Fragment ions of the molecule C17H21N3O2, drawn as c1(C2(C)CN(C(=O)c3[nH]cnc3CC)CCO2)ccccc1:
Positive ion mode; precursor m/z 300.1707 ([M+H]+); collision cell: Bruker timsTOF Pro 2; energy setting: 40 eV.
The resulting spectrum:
over 30%: 123.0561
5 to 30%: 95.0615,117.0706,133.0895,178.1237
up to 5%: 91.0552,108.0328,115.0553,122.0722,128.0632,132.0816,134.0968,145.0896,160.1132,166.0981
